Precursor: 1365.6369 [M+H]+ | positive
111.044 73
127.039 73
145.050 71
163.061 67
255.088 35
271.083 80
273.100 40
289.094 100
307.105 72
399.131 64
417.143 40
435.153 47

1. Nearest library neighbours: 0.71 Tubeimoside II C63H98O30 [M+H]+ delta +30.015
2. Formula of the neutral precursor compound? C64H100O31
3. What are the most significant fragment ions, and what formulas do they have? 163.061 C6H11O5+; 145.050 C6H9O4+; 127.039 C6H7O3+
4. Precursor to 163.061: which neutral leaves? C58H90O26
5. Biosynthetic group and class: Terpenoids; Triterpenoids; Oleanane triterpenoids
6. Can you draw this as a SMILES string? C1(O)COC(OC2C(O)C3OC(C)C2OC(=O)CC(C)(O)CC(=O)OCC2OC(OC4C(OC(CO)C(O)C4O)OC4C(O)CC5(C)C(CCC6(C)C5CC=C5C7CC(C)(C)CCC7(C(=O)OC7OCC(O)C(O)C7O3)C(O)CC56C)C4(C)CO)C(O)C(O)C2O)C(O)C1O
7. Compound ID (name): Tubeimoside III
8. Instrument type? Orbitrap ID-X
9. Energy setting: NCE 20%
